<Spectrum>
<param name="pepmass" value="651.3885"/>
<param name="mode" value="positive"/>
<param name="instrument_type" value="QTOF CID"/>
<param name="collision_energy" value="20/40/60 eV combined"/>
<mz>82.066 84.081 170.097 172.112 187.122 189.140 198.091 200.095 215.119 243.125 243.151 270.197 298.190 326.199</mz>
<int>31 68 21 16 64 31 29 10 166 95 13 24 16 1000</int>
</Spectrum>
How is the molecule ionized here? [2M+H]+
Formula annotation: C18H23N5O
Formula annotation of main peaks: 326.199 C18H24N5O+, 243.125 C13H15N4O+, 84.081 C5H10N+, 82.066 C5H8N+
Which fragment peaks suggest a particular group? 84.081 = tetrahydropyridinium (piperidine type)
Assigned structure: c1(C)c(C(=O)N2CCc3c(C)cccc32)nnn1C1CCNCC1
